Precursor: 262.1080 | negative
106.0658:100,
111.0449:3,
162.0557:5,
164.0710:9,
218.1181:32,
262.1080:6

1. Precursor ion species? [M-H]-
2. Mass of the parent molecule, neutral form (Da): 263.1158
3. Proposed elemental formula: C14H17NO4
4. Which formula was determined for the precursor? C14H16NO4-
5. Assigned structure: Cc1ccc(C(=O)O)cc1NC(=O)COCC1CC1
6. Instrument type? Orbitrap ID-X
7. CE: 30% (normalized)
